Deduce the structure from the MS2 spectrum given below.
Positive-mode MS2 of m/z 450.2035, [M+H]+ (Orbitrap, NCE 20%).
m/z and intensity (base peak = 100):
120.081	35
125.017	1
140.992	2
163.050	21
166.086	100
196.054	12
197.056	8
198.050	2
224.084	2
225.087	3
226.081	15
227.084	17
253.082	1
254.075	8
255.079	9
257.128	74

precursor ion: C25H28N3O5+
diagnostic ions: 120.081 = phenylalanine immonium
formula: C25H27N3O5
rdbe: 14
smiles: O=C(NC(Cc1ccccc1)C(=O)O)C1CCC(Cn2c(=O)[nH]c3ccccc3c2=O)CC1
